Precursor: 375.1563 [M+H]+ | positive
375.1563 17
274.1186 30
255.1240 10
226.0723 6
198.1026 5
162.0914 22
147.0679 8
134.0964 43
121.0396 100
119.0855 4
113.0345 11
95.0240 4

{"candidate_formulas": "C20H18N6O2 (-0.3 ppm), C16H27Cl2F3N2 (-3.5 ppm), C25H23FS (-3.8 ppm), C14H29Cl2FN4S (+4.3 ppm); 50 CHNOPSFCl formulas within 5 ppm", "formula": "C20H18N6O2", "precursor_ion": "C20H19N6O2+", "groups": "amide, benzene ring, pyridine, imidazole", "smiles": "Cc1ccc(C)c(NC(=O)Cn2cnc(-c3noc(-c4ccncc4)n3)c2)c1", "instrument": "Orbitrap ID-X", "collision_energy": "NCE 45"}
